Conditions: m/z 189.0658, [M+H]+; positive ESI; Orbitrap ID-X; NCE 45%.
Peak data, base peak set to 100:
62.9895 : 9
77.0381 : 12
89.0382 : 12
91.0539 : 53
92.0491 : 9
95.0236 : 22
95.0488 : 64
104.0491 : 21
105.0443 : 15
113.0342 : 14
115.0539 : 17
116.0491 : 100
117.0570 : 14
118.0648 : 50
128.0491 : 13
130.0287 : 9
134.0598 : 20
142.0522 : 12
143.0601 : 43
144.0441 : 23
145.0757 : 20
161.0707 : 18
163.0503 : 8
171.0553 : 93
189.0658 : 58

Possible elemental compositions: C10H8N2O2 (-0.3 ppm), C7H12ClF3 (+3.0 ppm), C5H9ClN6 (+4.3 ppm). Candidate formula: C10H8N2O2. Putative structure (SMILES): c1ccc(-n2nccc2C(=O)O)cc1.
